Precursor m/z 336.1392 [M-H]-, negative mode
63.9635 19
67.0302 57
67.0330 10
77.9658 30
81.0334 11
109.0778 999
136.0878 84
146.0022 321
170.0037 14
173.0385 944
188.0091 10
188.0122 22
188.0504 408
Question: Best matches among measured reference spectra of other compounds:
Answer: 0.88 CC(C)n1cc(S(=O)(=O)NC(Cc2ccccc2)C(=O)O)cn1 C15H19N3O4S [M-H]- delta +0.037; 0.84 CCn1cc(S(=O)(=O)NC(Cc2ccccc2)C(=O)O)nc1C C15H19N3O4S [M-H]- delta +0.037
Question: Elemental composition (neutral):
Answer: C16H23N3O3S
Question: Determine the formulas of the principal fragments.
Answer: 173.0385 C6H9N2O2S-, 146.0022 C3H4N3O2S-, 109.0778 C6H9N2-, 67.0302 C3H3N2-
Question: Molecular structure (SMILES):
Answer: CC(c1ccccc1)C(CO)NS(=O)(=O)c1cn(C(C)C)cn1
Question: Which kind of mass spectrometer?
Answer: Bruker timsTOF Pro 2
Question: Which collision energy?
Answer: 40 eV
Question: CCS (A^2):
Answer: 185.5
